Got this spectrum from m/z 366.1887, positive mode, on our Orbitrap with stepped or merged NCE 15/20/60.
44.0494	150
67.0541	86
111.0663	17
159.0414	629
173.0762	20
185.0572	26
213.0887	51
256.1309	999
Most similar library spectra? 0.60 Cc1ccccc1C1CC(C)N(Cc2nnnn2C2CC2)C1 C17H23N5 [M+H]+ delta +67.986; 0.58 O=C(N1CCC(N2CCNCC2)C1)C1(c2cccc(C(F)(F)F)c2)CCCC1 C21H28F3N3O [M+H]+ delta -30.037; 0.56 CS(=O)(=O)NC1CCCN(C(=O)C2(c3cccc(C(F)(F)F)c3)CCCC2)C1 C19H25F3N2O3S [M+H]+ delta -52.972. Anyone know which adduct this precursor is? [M+H]+. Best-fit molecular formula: C18H22F3N5. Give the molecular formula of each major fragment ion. 256.1309 C14H17F3N+; 213.0887 C12H12F3+; 159.0414 C8H6F3+; 67.0541 C5H7+; 44.0494 C2H6N+. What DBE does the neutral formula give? 9. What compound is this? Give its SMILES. CC(NC1CCCC1c1cccc(C(F)(F)F)c1)c1nnnn1C1CC1.
